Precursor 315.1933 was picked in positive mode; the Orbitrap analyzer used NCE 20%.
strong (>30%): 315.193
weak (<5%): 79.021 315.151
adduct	[M+Na]+
candidate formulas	C18H28O3 (+0.8 ppm), C11H28N6OS (-1.5 ppm), C13H29ClN4O (+3.7 ppm), C12H29N4O2P (+4.3 ppm); 6 CHNOPSFCl formulas within 5 ppm
formula	C18H28O3
